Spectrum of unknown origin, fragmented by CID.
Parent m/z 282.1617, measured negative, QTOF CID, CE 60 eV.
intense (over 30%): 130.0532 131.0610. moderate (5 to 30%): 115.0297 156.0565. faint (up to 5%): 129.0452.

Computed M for [M-H]-: 282.1617 + 1.0073 = 283.1690
Within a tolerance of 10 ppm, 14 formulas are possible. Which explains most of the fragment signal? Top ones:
C17H21N3O +1.8 ppm, 100%
C14H22FN3O2 -2.2 ppm, 85%
C7H19F2N9O +3.2 ppm, 86%
C7H22FN9S -4.6 ppm, 86%
C10H18FN9 +7.3 ppm, 96%
Fragment-based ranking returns C17H21N3O; error = +1.8 ppm, RDBE = 9.
Interpretation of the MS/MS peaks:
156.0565 C9H6N3-, loss of C8H14O
131.0610 C8H7N2-, loss of C9H13NO
130.0532 C8H6N2-, loss of C9H14NO
115.0297 C7H3N2-, loss of C10H17NO
Each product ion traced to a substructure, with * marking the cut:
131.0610 *c1cccc2[nH]c(C)nc12
130.0532 *c1cccc2[nH]c(C)nc12
115.0297 *c1nc2c(*)cccc2[nH]1
ID: Cc1nc2c(C(=O)NCC3(C4CC4)CCC3)cccc2[nH]1  FORMULA: C17H21N3O
